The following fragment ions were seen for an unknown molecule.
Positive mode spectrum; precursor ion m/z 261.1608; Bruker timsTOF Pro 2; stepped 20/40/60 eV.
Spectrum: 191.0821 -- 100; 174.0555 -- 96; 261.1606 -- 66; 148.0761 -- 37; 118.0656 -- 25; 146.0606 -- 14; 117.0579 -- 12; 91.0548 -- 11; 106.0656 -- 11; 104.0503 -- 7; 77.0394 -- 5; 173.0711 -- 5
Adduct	[M+H]+
Neutral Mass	260.1525
Formula	C15H20N2O2
Rdbe	7
Smiles	CCC(CC)NC(=O)c1ccc2c(c1)CCC(=O)N2
Name	2-oxo-N-(pentan-3-yl)-1,2,3,4-tetrahydroquinoline-6-carboxamide
